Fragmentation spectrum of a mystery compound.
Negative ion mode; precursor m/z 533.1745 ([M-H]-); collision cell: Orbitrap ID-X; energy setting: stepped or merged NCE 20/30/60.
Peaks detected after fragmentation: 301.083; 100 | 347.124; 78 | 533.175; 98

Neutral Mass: 534.1827
Precursor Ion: C27H23F2N6O4-
Formula: C27H24F2N6O4
Rdbe: 18
Class: Benzopyrazoles / Indazoles
Groups: alcohol, methoxy, benzene ring, pyridine, pyrazole, pyrimidine, aryl fluoride
Smiles: COc1cnccc1Nc1nc(-c2nn(Cc3c(F)cc(OCCO)cc3F)c3ccccc23)ncc1OC
